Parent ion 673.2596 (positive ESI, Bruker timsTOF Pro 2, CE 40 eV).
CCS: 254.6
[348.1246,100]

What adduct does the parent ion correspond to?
[2M+Na]+
Neutral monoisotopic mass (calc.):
325.1348
Assigned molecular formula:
C16H23NO4S
Fragment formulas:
348.1246 C16H23NNaO4S+
